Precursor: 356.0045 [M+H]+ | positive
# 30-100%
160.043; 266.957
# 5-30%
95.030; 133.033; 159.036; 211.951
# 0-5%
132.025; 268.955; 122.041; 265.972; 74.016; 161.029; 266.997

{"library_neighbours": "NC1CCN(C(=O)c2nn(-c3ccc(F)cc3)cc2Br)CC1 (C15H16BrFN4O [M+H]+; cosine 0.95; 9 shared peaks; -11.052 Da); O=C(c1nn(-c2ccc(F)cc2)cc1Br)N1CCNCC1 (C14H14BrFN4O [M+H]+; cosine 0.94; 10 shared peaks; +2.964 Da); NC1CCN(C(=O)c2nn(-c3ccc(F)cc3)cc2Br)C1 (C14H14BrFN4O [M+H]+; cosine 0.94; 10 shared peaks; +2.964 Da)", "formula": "C13H11BrFN3O3", "fragments": "266.957 C10H5BrFN2O+; 160.043 C9H5FN2+; 95.030 C6H4F+", "rdbe": "9", "groups": "carboxylic acid; amide; benzene ring; pyrazole; aryl fluoride; aryl bromide", "smiles": "O=C(O)CCNC(=O)c1nn(-c2ccc(F)cc2)cc1Br", "instrument": "Bruker timsTOF Pro 2", "collision_energy": "60 eV", "ccs": "169.9"}
